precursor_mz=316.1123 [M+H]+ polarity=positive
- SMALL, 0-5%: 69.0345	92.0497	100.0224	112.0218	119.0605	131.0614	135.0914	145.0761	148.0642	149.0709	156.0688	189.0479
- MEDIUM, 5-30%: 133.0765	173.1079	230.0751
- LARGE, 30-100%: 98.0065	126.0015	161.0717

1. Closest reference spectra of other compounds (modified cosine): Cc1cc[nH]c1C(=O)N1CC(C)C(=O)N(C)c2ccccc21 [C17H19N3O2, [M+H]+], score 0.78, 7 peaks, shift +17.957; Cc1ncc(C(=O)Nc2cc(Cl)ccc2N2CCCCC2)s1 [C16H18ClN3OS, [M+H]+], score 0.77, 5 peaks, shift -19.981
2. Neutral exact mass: 315.1041
3. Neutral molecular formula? C16H17N3O2S
4. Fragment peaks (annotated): 161.0717 C9H9N2O+, 126.0015 C5H4NOS+, 98.0065 C4H4NS+
5. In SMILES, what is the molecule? Cc1ncc(C(=O)N2CC(C)C(=O)N(C)c3ccccc32)s1
6. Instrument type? Bruker timsTOF Pro 2
7. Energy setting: 40 eV
8. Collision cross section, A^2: 174.7
